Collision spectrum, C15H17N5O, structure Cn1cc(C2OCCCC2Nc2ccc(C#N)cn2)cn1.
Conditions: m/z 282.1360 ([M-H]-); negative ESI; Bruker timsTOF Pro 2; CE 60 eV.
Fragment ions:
BIG PEAKS (above 30% of base peak): m/z 118.042 [C6H4N3-] / 117.046 [C7H5N2-] / 116.026 [C6H2N3-] / 91.031 [C5H3N2-]
MID-SIZE PEAKS (5-30%): m/z 81.047 [C4H5N2-]
SMALL PEAKS (below 5%): m/z 195.066 [C11H7N4-] / 144.059 / 143.062 [C9H7N2-] / 119.024 [C6H3N2O-]
Ion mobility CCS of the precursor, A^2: 169.8
